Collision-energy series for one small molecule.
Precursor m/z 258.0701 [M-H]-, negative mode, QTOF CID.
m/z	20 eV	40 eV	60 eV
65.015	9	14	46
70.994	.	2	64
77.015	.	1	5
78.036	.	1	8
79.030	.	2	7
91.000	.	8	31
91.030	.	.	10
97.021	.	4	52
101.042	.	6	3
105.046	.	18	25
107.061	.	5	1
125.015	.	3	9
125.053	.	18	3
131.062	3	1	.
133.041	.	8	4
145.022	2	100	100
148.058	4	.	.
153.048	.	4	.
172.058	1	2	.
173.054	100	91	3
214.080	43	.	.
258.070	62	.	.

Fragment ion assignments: 214.080 C9H10F2N3O-, 91.000 C3HF2O-, 70.994 C3FO-, 65.015 C3HN2-
Proposed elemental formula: C10H11F2N3O3
Structure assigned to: 3-[1-(difluoromethyl)cyclobutaneamido]-1H-pyrazole-5-carboxylic acid
Suggested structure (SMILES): O=C(O)c1cc(NC(=O)C2(C(F)F)CCC2)n[nH]1
